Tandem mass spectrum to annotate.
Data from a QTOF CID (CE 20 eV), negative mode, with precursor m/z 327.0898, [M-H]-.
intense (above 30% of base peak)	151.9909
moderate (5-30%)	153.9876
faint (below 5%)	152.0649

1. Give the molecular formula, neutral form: C18H17ClN2O2
2. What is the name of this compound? 2-(2-chloro-4-cyanophenoxy)-N-(2,4,6-trimethylphenyl)acetamide
3. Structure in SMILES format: Cc1cc(C)c(NC(=O)COc2ccc(C#N)cc2Cl)c(C)c1
